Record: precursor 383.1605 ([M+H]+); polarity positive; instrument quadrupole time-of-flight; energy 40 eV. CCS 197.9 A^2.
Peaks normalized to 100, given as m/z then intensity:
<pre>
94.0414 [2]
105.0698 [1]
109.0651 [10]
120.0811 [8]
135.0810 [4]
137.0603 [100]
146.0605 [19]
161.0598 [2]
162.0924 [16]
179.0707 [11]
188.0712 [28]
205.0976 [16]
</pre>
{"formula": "C21H22N2O5", "smiles": "C(=O)(O)CC(NC(=O)c1ccc2c(c1)CCN2C(C)=O)c1ccc(OC)cc1"}
